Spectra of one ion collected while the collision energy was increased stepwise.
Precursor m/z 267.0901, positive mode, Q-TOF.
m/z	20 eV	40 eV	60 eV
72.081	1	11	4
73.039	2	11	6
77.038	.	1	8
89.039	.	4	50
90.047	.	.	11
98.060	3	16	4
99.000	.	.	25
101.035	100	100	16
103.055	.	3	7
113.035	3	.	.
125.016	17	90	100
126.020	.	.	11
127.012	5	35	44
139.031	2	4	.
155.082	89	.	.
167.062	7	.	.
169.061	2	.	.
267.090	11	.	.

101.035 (C3H5N2O2+) dominates at low energy and 125.016 (C7H6Cl+) at high energy.
Which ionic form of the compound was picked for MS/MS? [M+H]+. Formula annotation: C13H15ClN2O2. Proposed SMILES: CC(C)(CN1C(=O)CNC1=O)c1cccc(Cl)c1.
